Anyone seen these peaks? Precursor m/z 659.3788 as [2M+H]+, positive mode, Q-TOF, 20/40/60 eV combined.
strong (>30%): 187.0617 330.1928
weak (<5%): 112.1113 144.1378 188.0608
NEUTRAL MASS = 329.1852
FORMULA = C17H23N5O2
SMILES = COC1CCN(C(=O)Nc2cnn(-c3ccncc3)c2)CC1(C)C
